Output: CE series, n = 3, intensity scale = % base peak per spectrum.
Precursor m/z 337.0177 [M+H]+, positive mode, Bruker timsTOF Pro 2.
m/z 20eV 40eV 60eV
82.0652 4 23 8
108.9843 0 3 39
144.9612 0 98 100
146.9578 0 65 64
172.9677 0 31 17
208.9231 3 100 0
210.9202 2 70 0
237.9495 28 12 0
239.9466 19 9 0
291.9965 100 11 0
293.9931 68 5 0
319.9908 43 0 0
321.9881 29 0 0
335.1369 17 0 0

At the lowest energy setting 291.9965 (C11H12Cl2NO2S+) is the base peak; at the highest, 144.9612 (C6H3Cl2+) is.
{"fragments": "319.9908 C12H12Cl2NO3S+, 291.9965 C11H12Cl2NO2S+, 237.9495 C7H6Cl2NO2S+, 208.9231 C6H3Cl2O2S+, 144.9612 C6H3Cl2+, 108.9843 C6H2Cl+, 82.0652 C5H8N+", "formula": "C12H14Cl2N2O3S", "smiles": "NC(=O)C1CCN(S(=O)(=O)c2ccc(Cl)c(Cl)c2)CC1"}
